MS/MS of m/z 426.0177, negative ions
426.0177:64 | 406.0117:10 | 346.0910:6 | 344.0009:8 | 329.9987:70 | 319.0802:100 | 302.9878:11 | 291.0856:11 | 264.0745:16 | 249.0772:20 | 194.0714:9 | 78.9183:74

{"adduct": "[M-H]-", "formula": "C16H13BrF3N5O", "diagnostic_ions": "78.9183 = bromide", "smiles": "N#CCNC(=O)c1nn2c(c1Br)NC(c1ccccc1)CC2C(F)(F)F", "instrument": "Orbitrap ID-X", "collision_energy": "20% (normalized)"}
